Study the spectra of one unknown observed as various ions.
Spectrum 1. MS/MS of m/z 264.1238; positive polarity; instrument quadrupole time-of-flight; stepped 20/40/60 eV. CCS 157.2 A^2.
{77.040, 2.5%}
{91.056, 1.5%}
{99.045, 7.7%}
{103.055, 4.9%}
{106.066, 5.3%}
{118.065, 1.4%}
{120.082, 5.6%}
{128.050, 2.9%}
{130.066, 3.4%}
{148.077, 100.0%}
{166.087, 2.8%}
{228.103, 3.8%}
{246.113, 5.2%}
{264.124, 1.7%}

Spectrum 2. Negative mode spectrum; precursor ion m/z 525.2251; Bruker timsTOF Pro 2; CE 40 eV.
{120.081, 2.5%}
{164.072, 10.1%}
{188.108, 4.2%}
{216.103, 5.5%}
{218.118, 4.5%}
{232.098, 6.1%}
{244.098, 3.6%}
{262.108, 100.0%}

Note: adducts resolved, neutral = 263.1165 from 264.1238 as [M+H]+; 263.1162 from 525.2251 as [2M-H]-.
State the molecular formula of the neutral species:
C14H17NO4
MS2 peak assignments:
from the [M+H]+ precursor, 246.113 C14H16NO3+; 148.077 C9H10NO+; 120.082 C8H10N+; 106.066 C7H8N+; 99.045 C5H7O2+
Structure, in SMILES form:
O=C(O)CCc1cccc(NC(=O)C2CCOC2)c1
